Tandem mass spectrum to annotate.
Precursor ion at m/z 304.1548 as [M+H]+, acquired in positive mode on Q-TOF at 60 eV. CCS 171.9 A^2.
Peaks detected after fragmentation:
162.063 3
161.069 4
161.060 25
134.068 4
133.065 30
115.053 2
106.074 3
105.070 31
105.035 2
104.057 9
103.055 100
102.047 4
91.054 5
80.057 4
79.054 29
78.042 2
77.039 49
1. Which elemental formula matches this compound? C17H21NO4
2. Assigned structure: CC(CN(C(=O)c1ccc2c(c1)CCOC2)C1CC1)C(=O)O
3. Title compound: 3-[N-cyclopropyl-1-(3,4-dihydro-1H-2-benzopyran-6-yl)formamido]-2-methylpropanoic acid
